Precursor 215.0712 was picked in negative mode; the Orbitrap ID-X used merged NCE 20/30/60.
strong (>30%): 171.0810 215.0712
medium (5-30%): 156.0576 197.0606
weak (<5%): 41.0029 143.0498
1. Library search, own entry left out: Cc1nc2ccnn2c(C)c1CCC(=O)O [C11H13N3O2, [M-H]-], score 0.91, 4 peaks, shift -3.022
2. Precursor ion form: [M-H]-
3. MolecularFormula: C13H12O3
4. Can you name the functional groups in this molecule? carboxylic acid; phenol; benzene ring
5. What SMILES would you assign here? O=C(O)CCc1ccc2ccccc2c1O
